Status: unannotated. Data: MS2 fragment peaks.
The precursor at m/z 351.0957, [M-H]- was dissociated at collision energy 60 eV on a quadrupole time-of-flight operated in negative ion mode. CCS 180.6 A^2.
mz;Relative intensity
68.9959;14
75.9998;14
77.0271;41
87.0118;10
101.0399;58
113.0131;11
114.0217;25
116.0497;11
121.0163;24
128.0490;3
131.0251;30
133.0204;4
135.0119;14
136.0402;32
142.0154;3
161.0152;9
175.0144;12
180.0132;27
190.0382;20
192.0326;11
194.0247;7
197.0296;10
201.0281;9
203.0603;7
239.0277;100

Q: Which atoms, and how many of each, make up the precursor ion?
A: C17H14F3N2O3-
Q: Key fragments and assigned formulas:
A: 239.0277 C10H5F2N2O3-; 136.0402 C7H6NO2-; 131.0251 C7H3N2O-; 101.0399 C8H5-; 77.0271 C5H3N-
Q: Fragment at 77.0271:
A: C5H3N-
Q: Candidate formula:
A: C17H15F3N2O3
Q: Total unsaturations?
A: 10
Q: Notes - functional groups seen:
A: ester, amide, methoxy, benzene ring, pyridine, trifluoromethyl
Q: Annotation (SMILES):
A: COC(=O)c1cc(C(=O)NC(Cc2ccccc2)C(F)(F)F)ccn1
